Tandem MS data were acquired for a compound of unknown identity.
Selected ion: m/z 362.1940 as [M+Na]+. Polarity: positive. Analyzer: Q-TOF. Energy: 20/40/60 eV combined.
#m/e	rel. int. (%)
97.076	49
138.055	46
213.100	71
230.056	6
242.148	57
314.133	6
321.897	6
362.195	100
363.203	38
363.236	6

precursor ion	C19H25N5NaO+
formula	C19H25N5O
groups	amide, pyrrolidine
smiles	Cc1cc(C)c(C(=O)N2CC(c3nc(C4CC4)n[nH]3)C(C3CC3)C2)[nH]1
